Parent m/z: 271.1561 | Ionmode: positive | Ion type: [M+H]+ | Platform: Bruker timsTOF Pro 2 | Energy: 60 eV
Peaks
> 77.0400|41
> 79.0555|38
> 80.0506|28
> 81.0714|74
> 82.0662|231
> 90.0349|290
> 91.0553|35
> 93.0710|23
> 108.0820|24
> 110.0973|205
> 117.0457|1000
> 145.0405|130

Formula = C15H18N4O
Rdbe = 9
Smiles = O=C(NC12CCCC1NCC2)c1cc2cccn2cn1
